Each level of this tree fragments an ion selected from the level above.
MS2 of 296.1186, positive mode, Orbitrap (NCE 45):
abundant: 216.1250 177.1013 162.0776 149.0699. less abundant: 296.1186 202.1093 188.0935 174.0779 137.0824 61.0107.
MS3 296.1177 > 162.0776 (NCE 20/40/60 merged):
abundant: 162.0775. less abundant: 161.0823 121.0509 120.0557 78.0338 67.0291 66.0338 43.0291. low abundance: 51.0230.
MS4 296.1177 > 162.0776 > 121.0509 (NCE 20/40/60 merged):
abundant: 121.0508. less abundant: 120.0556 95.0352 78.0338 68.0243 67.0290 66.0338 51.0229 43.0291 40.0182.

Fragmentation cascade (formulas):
C12H18N5O2S+ -(C5H10O2S)-> C7H8N5+ -(C2H3N)-> C5H5N4+
{"adduct": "[M+H]+", "formula": "C12H17N5O2S", "smiles": "CCCc1cc(N2CC(S(C)(=O)=O)C2)n2ncnc2n1"}
